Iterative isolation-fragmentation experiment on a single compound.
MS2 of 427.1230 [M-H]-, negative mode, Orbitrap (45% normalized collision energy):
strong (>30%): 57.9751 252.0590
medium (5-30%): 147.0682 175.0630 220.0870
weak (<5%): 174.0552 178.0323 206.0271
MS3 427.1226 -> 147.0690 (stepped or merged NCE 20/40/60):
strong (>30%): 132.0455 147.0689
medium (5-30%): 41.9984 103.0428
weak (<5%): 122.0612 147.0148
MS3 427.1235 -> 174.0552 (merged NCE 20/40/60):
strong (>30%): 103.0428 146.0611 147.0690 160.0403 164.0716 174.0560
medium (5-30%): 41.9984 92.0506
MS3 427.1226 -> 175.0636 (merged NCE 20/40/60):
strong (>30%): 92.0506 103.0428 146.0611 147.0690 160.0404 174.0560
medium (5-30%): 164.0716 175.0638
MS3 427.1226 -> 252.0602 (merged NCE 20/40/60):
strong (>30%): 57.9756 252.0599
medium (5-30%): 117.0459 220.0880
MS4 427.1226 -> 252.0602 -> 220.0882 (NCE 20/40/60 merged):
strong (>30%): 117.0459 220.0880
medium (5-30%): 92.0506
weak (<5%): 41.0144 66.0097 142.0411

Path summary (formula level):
C24H19N4O2S- -(C15H10N3OS)-> C9H9NO-
C24H19N4O2S- -(C14H11N3S)-> C10H8NO2-
C24H19N4O2S- -(C10H9NO2)-> C14H10N3S- -(S)-> C14H10N3-
1. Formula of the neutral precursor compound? C24H20N4O2S
2. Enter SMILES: CC(=O)Nc1ccc(C(=O)CSc2nnc(-c3ccccc3)n2-c2ccccc2)cc1
